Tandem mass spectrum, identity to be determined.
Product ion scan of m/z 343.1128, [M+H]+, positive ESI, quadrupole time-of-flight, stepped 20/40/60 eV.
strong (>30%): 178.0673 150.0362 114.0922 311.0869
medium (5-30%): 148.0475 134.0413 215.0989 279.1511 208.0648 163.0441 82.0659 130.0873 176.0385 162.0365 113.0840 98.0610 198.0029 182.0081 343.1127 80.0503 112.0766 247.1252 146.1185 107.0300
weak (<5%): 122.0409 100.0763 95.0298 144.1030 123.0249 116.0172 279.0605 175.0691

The [M+H]+ assignment implies a neutral mass of 343.1128 - 1.0073 = 342.1055 Da.
For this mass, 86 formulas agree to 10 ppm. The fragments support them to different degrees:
C14H17F2N4O2P -0.6 ppm, 90%
C13H13F3N6O2 +0.9 ppm, 86%
C15H19FN2O4S +1.7 ppm, 100%
With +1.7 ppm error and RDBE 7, C15H19FN2O4S fits the fragments better than the alternatives.
Which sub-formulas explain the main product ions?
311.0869 C14H16FN2O3S+, loss of methanol (CH4O)
208.0648 C7H14NO4S+, loss of C8H6FN
163.0441 C6H11O3S+, loss of C9H9FN2O
134.0413 C8H5FN+, loss of C7H15NO4S
130.0873 C6H12NO2+, loss of C9H8FNO2S
114.0922 C6H12NO+, loss of C9H8FNO3S
113.0840 C6H11NO+, loss of C9H9FNO3S
98.0610 C5H8NO+, loss of C10H12FNO3S
82.0659 C5H8N+, loss of C10H12FNO4S
Proposed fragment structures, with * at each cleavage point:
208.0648 *S(=O)(=O)N1CC(OC)CC1COC
134.0413 *c1c[nH]c2cccc(F)c12
98.0610 *C1CC(OC)CN1*
With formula C15H19FN2O4S, the structure that explains the spectrum is c1[nH]c2cccc(F)c2c1S(=O)(=O)N1CC(OC)CC1COC.
Stereo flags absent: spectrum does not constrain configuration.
